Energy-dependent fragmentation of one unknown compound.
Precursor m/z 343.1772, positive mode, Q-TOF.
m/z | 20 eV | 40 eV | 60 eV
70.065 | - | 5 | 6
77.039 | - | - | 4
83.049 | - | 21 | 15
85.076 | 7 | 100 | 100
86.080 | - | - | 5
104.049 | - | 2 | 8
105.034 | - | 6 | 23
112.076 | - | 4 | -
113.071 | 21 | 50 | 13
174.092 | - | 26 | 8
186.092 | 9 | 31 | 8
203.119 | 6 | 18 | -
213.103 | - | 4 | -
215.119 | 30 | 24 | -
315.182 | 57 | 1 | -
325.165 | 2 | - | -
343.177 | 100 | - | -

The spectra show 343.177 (C18H23N4O3+) as the strongest signal at low energy, with 85.076 (C4H9N2+) taking its place at high energy.
So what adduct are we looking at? [M+H]+
Label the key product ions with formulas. 315.182 C17H23N4O2+, 215.119 C13H15N2O+, 203.119 C12H15N2O+, 186.092 C12H12NO+, 174.092 C11H12NO+, 113.071 C5H9N2O+, 85.076 C4H9N2+, 83.049 C5H7O+
Based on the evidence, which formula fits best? C18H22N4O3
Proposed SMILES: Cc1oc(-c2ccccc2)nc1CCNC(=O)CN1CCNC(=O)C1
Compound: N-[2-(5-methyl-2-phenyl-1,3-oxazol-4-yl)ethyl]-2-(3-oxopiperazin-1-yl)acetamide
